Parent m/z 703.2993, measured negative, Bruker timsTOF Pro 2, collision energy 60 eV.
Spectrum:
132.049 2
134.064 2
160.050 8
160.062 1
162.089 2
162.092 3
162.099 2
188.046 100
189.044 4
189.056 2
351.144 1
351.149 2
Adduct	[2M-H]-
Neutral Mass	352.1535
Formula	C19H20N4O3
Rdbe	12
Groups	amide, phenol, benzene ring, pyrazole, pyrimidine
Smiles	Cc1[nH]c2ccnn2c(=O)c1CC(=O)N1CCC(C)c2cccc(O)c21
